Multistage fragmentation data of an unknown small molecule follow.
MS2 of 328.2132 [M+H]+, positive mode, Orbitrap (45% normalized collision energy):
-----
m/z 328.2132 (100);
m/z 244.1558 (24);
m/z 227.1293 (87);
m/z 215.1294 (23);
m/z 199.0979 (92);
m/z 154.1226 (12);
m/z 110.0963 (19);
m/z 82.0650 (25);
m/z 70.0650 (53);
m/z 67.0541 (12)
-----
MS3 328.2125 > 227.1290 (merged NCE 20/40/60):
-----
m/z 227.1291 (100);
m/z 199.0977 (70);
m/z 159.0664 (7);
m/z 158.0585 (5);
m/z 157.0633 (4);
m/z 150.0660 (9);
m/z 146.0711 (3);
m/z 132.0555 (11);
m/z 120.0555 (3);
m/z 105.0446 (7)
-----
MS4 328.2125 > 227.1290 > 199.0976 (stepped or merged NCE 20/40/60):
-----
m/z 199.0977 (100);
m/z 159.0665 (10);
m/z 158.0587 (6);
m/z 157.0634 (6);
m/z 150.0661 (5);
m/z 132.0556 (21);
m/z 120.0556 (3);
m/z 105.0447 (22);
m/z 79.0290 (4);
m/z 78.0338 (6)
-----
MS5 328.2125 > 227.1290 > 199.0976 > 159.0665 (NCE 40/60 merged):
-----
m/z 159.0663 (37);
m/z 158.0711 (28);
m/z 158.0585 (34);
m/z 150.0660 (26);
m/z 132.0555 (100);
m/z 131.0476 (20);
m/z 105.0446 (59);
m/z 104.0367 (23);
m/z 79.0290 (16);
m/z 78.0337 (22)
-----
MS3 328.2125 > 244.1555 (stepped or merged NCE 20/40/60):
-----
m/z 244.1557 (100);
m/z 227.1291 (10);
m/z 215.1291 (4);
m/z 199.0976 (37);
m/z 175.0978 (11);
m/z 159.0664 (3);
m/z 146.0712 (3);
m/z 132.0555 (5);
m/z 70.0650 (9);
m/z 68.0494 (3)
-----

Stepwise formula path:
C18H26N5O+ -(C5H11NO)-> C13H15N4+ -(C2H4)-> C11H11N4+ -(C3H4)-> C8H7N4+
C18H26N5O+ -(C5H8O)-> C13H18N5+
formula	C18H25N5O
smiles	c1cn2nc(C3CC3)cc2c(NC2CCN(C3CCOCC3)C2)n1
